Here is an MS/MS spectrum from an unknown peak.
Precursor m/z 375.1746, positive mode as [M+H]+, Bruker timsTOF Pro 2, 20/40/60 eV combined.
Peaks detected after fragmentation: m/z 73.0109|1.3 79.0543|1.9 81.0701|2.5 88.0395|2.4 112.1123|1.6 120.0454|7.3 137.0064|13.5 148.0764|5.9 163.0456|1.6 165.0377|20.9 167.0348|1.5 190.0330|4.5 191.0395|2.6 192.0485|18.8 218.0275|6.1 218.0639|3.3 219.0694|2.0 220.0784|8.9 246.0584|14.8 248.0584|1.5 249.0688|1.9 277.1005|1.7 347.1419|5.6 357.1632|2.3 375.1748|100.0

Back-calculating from [M+H]+, 375.1746 - 1.0073 yields a neutral mass of 374.1673 Da.
Of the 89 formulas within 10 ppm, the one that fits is C20H26N2O3S (+2.4 ppm, RDBE 9).
Fragment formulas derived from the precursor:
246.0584 C13H12NO2S+, loss of C7H15NO
220.0784 C12H14NOS+, loss of C8H13NO2
218.0275 C11H8NO2S+, loss of C9H19NO
192.0485 C10H10NOS+, loss of C10H17NO2
120.0454 C7H6NO+, loss of C13H21NO2S
Final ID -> CCOc1ccc(-c2nc(C)c(C(=O)N(C)CC3(O)CCCC3)s2)cc1 | C20H26N2O3S
